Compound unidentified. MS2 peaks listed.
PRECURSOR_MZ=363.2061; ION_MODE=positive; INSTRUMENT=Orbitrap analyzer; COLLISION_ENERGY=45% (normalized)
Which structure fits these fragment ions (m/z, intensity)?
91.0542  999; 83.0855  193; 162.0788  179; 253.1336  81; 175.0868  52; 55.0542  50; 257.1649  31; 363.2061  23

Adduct [M+H]+ -> M = 363.2061 - 1.0073 = 362.1988 Da
Even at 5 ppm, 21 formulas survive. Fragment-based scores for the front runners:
C13H24F2N8O2 -0.6 ppm, 97%
C23H26N2O2 -1.7 ppm, 100%
C14H28FN6O2P -2.0 ppm, 100%
C16H23FN8O +2.6 ppm, 100%
Coverage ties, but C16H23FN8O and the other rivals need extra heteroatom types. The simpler C23H26N2O2 is right (-1.7 ppm; RDBE 12).
Main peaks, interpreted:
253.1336 C16H17N2O+, loss of C7H10O
175.0868 C10H11N2O+, loss of C13H16O
162.0788 C9H10N2O+, loss of C14H17O
91.0542 C7H7+, loss of C16H20N2O2; benzyl/tropylium
83.0855 C6H11+, loss of C17H16N2O2
Match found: C23H26N2O2 / O=C(Nc1ccc2c(c1)CCC(=O)N2Cc1ccccc1)C1CCCCC1
